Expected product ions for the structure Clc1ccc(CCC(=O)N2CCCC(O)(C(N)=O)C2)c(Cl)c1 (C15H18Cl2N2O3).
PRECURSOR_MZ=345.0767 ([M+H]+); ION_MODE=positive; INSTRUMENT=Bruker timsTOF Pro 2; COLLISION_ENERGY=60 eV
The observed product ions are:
strong (>30%): 100.0764 [C5H10NO+] 102.0475 [C8H6+] 137.0156 [C8H6Cl+] 158.9775 [C7H5Cl2+] 172.9930 [C8H7Cl2+]
medium (5-30%): 98.0610 [C5H8NO+] 101.0378 [C8H5+] 110.0607 [C6H8NO+] 123.0005 [C7H4Cl+] 124.0089 [C7H5Cl+]
weak (<5%): 82.0628 84.0809 [C5H10N+] 116.0707 [C5H10NO2+] 127.0854 [C6H11N2O+] 128.0713 [C6H10NO2+] 129.0451 146.9762 [C6H5Cl2+] 173.0022
